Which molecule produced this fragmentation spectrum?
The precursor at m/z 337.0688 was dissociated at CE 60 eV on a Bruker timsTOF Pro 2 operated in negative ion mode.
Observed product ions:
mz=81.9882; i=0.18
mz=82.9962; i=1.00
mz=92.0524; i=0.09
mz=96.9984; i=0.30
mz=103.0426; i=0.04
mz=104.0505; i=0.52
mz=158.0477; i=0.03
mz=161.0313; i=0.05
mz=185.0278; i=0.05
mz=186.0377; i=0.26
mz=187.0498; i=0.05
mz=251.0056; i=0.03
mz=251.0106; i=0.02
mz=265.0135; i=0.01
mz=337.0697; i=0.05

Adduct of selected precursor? [M-H]-. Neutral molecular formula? C15H18N2O3S2. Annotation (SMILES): O=S(=O)(Nc1cccc(CN2CCOCC2)c1)c1cccs1.
